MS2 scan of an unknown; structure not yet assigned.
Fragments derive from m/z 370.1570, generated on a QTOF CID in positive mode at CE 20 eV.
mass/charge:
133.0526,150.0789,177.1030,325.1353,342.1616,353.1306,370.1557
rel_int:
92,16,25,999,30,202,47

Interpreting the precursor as [M+H]+ gives M = 370.1570 - 1.0073, i.e. 369.1497 Da.
formula_candidates=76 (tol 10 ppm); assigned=C20H20FN3O3; error=+2.3 ppm; rdbe=12
Peak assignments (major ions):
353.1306 C20H18FN2O3+, loss of ammonia (H3N)
342.1616 C19H21FN3O2+, loss of carbon monoxide (CO)
325.1353 C19H18FN2O2+, loss of formamide (or NH3 + CO) (CH3NO)
133.0526 C8H7NO+, loss of C12H14FN2O2
Which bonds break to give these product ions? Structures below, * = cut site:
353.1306 *C(=O)Cc1ccc(NC2CC(=O)N(CCc3ccccc3F)C2=O)cc1
325.1353 *Cc1ccc(NC2CC(=O)N(CCc3ccccc3F)C2=O)cc1
133.0526 *c1ccc(CC(N)=O)cc1
Here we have 2-[4-({1-[2-(2-fluorophenyl)ethyl]-2,5-dioxopyrrolidin-3-yl}amino)phenyl]acetamide, C20H20FN3O3, whose SMILES is NC(=O)Cc1ccc(NC2CC(=O)N(CCc3ccccc3F)C2=O)cc1.
